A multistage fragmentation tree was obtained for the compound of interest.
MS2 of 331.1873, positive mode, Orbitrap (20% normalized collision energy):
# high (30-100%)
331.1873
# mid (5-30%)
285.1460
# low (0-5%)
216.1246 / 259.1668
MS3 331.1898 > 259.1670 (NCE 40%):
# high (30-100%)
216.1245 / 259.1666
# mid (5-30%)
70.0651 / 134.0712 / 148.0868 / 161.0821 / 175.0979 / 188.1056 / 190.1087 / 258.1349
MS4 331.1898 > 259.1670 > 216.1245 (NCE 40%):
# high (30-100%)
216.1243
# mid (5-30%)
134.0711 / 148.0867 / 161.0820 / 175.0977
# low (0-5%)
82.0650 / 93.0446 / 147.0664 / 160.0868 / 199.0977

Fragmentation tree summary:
C16H23N6O2+ -(C3H4O2)-> C13H19N6+ -(C2H5N)-> C11H14N5+
adduct	[M+H]+
formula	C16H22N6O2
smiles	CCOC(=O)N1CCN(c2nccnc2-n2nc(C)cc2C)CC1
